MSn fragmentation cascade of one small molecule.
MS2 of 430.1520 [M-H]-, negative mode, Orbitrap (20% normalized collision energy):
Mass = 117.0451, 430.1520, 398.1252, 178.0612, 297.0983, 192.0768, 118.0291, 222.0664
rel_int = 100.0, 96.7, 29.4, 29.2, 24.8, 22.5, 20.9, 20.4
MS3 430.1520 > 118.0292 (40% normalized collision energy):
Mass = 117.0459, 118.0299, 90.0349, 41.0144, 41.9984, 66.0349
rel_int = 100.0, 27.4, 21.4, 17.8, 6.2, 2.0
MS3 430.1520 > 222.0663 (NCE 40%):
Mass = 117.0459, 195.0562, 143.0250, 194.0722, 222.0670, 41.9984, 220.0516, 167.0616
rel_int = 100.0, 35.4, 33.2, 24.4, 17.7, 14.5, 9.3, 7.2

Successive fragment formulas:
C23H20N5O4- -(C16H16N4O3)-> C7H4NO-
C23H20N5O4- -(C10H12N2O3)-> C13H8N3O-
Formula	C23H21N5O4
Smiles	COc1ccccc1C=NNC(=O)c1cccc(C(=O)NN=Cc2ccccc2OC)n1
